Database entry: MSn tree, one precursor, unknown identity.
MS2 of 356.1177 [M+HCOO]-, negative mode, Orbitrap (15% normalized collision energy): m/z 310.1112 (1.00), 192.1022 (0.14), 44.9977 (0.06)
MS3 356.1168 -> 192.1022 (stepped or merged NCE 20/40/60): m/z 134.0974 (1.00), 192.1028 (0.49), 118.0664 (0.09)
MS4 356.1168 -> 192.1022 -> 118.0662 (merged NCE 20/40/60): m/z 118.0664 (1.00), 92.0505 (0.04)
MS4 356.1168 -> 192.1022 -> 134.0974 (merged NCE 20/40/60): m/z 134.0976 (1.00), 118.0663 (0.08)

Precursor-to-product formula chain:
C16H22NO6S- -(C5H8O4S)-> C11H14NO2- -(C3H6O2)-> C8H8N-
C16H22NO6S- -(C5H8O4S)-> C11H14NO2- -(C2H2O2)-> C9H12N-
1. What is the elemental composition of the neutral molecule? C15H21NO4S
2. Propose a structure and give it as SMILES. CC(C)c1ccc(OCC(=O)NC2CCS(=O)(=O)C2)cc1
